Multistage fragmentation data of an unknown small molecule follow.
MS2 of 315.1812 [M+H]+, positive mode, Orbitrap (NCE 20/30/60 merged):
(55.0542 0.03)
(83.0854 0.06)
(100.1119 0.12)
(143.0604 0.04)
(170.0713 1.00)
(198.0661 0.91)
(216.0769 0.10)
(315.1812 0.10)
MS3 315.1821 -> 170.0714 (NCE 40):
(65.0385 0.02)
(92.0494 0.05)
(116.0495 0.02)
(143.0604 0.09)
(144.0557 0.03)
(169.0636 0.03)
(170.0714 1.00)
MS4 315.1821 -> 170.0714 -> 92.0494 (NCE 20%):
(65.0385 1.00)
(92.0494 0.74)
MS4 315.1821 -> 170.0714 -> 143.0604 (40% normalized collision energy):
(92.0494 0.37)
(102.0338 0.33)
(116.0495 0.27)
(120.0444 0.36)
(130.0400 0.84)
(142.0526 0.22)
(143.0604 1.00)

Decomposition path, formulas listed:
C17H23N4O2+ -(C7H15NO2)-> C10H8N3+ -(C4H2N2)-> C6H6N+
C17H23N4O2+ -(C7H15NO2)-> C10H8N3+ -(CHN)-> C9H7N2+
FORMULA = C17H22N4O2
SMILES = CCC(C)C(CO)NC(=O)c1cccc(Nc2ncccn2)c1
